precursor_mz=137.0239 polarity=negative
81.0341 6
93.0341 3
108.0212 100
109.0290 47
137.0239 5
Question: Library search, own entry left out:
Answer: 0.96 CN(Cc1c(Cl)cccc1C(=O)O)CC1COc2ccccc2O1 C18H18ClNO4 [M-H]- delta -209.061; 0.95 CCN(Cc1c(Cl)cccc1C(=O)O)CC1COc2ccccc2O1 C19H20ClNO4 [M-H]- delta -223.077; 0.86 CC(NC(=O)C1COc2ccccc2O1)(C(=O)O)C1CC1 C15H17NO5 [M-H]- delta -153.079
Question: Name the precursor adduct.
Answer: [M-H]-
Question: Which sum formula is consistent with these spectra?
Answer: C7H6O3
Question: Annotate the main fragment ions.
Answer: 109.0290 C6H5O2-, 108.0212 C6H4O2-, 81.0341 C5H5O-
Question: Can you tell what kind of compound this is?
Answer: Organooxygen compounds / Carbonyl compounds
Question: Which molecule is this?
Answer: 2,5-Dihydroxybenzaldehyde
Question: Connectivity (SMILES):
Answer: O=Cc1cc(O)ccc1O
Question: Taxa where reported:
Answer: Penicillium griseofulvum, Homo sapiens, Penicillium urticae, Penicillium solitum
Question: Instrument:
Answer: Orbitrap ID-X
Question: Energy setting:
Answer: 30% (normalized)
